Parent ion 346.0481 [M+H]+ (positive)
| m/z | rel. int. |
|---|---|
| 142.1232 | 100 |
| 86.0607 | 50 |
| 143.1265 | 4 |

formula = C14H20BrNO2S
rdbe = 5
smiles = c1cc(Br)ccc1S(=O)CCCC(=O)NCC(C)C
instrument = Bruker timsTOF Pro 2
collision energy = 40 eV
ccs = 173.8
